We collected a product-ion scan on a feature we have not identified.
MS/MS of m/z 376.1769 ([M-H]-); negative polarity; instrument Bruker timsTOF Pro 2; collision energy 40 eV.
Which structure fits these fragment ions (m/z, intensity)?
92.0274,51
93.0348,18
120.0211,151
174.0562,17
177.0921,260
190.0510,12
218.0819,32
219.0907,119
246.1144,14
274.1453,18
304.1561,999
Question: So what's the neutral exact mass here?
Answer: 377.1838
Question: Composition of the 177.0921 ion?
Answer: C11H13O2-
Question: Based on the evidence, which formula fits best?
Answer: C20H27NO6
Question: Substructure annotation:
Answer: carboxylic acid, amide, benzene ring
Question: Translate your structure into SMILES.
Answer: O=C(O)CCN(C(=O)c1ccc(OCC2CCCO2)cc1)C1CCOCC1
